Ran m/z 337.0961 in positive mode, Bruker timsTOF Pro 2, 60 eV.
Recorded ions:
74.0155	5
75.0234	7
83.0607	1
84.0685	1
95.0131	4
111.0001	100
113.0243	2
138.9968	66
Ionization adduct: [M+H]+
Candidate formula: C16H17ClN2O4
Which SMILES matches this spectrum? O=C(c1ccc(Cl)cc1)N1CCN(C(=O)C2(C(=O)O)CC2)CC1
Which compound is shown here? 1-[4-(4-chlorobenzoyl)piperazine-1-carbonyl]cyclopropane-1-carboxylic acid
